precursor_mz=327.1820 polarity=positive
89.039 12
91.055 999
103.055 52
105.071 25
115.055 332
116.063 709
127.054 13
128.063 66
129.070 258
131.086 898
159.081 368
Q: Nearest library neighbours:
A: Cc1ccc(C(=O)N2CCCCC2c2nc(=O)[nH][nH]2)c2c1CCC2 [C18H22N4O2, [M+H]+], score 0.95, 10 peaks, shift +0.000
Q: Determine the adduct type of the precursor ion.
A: [M+H]+
Q: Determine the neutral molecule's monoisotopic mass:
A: 326.1743
Q: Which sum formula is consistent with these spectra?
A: C18H22N4O2
Q: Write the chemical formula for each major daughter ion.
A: 131.086 C10H11+, 116.063 C9H8+, 91.055 C7H7+
Q: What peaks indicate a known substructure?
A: 91.055 = benzyl/tropylium
Q: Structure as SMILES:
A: Cc1ccc(C(=O)N2CCOCC2c2ncnn2C)c2c1CCC2
Q: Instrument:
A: Bruker timsTOF Pro 2
Q: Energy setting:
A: 60 eV
Q: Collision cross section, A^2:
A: 178.7
